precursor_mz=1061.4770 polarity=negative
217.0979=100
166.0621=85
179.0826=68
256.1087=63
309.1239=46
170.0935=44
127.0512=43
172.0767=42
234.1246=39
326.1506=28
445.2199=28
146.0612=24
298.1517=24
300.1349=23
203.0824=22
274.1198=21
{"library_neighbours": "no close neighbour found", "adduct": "[M-H]-", "formula": "C54H66N10O13", "smiles": "CC(NC(=O)C(Cc1ccccc1)NC(=O)C(CCC(N)=O)NC(=O)CNC(=O)C1CCCN1C(=O)C(Cc1ccccc1)NC(=O)C(N)Cc1ccc(O)cc1)C(=O)NC(Cc1ccccc1)C(=O)NC(CO)C(=O)O", "name": "chemerin C-terminal peptide", "instrument": "Orbitrap ID-X", "collision_energy": "45% (normalized)"}
